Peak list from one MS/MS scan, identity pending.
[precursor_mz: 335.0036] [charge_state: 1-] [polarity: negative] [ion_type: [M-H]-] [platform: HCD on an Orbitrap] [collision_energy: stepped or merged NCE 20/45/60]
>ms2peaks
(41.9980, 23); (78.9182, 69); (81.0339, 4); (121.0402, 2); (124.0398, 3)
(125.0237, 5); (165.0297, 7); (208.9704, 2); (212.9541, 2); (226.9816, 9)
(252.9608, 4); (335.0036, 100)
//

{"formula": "C14H13BrN2O3", "smiles": "c1(C)ccc(C(=O)NNC(=O)c2ccoc2C)cc1Br"}
